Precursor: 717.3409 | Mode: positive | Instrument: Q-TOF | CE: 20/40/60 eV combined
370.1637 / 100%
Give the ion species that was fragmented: [2M+Na]+. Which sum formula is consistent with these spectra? C20H21N5O. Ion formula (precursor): C40H42N10NaO2+.
